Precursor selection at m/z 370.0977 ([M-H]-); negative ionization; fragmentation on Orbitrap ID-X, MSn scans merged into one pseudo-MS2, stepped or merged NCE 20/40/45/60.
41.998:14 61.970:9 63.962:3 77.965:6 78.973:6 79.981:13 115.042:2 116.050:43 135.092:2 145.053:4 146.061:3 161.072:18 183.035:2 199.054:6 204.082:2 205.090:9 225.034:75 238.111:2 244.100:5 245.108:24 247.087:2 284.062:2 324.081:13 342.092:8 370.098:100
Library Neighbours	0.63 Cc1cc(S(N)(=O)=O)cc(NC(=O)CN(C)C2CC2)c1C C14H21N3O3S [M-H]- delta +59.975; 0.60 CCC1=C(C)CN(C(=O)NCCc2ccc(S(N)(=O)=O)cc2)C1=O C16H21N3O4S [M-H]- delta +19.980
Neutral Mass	371.1052
Formula	C17H17N5O3S
Fragments	225.034 C9H9N2O3S-, 116.050 C8H6N-, 41.998 CNO-
Diagnostic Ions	41.998 = cyanate
Smiles	Cc1cc(S(N)(=O)=O)cc(NC(=O)c2cccc(-n3ccnn3)c2)c1C
